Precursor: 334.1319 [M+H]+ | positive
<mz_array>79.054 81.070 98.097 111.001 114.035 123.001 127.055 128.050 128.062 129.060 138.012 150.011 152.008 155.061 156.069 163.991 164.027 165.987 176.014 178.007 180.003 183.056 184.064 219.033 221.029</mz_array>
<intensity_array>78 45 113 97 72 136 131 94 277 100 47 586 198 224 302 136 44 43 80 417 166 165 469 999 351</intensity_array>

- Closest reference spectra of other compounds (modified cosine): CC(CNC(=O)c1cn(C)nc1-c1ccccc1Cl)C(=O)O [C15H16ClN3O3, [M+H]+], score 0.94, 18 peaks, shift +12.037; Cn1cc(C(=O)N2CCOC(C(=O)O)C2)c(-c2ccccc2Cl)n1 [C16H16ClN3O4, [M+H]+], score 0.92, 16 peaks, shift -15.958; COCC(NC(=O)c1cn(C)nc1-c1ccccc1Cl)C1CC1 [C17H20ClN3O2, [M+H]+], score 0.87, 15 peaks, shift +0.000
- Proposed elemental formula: C17H20ClN3O2
- Which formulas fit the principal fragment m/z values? 219.033 C11H8ClN2O+, 156.069 C10H8N2+, 155.061 C10H7N2+
- Compound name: 2-{1-[3-(2-chlorophenyl)-1-methyl-1H-pyrazole-4-carbonyl]pyrrolidin-3-yl}ethan-1-ol
- Structure, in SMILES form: Cn1cc(C(=O)N2CCC(CCO)C2)c(-c2ccccc2Cl)n1
- Which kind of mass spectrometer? Bruker timsTOF Pro 2
- Which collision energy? 60 eV
- CCS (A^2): 175.9
